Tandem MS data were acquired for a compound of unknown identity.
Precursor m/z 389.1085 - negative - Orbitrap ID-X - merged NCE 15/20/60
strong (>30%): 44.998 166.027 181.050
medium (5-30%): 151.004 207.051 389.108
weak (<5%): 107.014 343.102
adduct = [M+HCOO]-
formula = C15H20O9
class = Tannins
name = Methyl vanillate glucoside
smiles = COC(=O)c1ccc(OC2OC(CO)C(O)C(O)C2O)c(OC)c1
